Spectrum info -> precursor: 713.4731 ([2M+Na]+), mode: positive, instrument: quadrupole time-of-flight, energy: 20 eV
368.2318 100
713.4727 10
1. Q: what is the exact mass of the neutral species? 345.2416
2. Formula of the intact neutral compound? C20H31N3O2
3. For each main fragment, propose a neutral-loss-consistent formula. 368.2318 C20H31N3NaO2+
4. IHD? 7
